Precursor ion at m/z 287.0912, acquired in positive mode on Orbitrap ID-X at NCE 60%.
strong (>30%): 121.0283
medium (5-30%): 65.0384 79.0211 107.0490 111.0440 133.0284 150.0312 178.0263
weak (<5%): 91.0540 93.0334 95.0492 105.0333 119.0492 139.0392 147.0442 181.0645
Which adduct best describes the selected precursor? [M+H]+. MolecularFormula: C16H14O5. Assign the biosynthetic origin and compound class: Shikimates and Phenylpropanoids > Flavonoids > Chalcones. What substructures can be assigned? ketone; phenol; methoxy; benzene ring. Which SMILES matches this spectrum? COc1c(C=CC(=O)c2ccc(O)cc2)ccc(O)c1O. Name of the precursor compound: Licochalcone B. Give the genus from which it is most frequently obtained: Glycyrrhiza.
